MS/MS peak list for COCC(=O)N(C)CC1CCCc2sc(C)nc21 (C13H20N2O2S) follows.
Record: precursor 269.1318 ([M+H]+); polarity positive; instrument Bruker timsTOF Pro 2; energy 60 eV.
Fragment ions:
intense: [91.0550	97.0115 [C5H5S+]]
moderate: [65.0391 [C5H5+]	77.0389	79.0547 [C6H7+]	81.0702 [C6H9+]	85.0111	93.0582 [C6H7N+]	108.0819 [C7H10N+]	110.0190 [C6H6S+]	123.0267 [C7H7S+]	125.0430 [C7H9S+]	126.0396 [C6H8NS+]	150.0383 [C8H8NS+]	152.0532 [C8H10NS+]	164.0543 [C9H10NS+]	166.0696 [C9H12NS+]]
faint: [70.9954	112.0222 [C5H6NS+]	132.0816]
Ion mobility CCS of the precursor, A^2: 158.7
